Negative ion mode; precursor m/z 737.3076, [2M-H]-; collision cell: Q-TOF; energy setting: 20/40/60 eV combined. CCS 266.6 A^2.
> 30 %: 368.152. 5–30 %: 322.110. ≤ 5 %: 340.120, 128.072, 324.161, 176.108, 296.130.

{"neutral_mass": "369.1576", "formula": "C21H23NO5", "fragments": "368.152 C21H22NO5-; 322.110 C19H16NO4-", "rdbe": "11", "smiles": "C1(C(=O)O)CCN(C(=O)c2ccccc2Oc2ccccc2OCC)CC1"}
